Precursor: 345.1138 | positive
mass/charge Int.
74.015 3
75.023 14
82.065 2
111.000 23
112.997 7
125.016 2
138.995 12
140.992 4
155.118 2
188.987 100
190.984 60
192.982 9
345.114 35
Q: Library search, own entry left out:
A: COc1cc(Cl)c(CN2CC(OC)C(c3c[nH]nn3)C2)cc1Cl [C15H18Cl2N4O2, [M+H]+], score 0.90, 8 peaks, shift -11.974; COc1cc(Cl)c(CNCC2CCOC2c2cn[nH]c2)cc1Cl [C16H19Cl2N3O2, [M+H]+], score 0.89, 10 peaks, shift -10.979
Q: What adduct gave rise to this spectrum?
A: [M+H]+
Q: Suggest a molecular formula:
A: C16H22Cl2N2O2
Q: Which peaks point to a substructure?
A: 125.016 = chlorobenzyl
Q: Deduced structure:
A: C1CC(CC(=O)NC)CCN1Cc1cc(Cl)c(OC)cc1Cl
Q: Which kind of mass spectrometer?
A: Bruker timsTOF Pro 2
Q: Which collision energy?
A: 20/40/60 eV combined
Q: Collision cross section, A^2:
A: 178.0
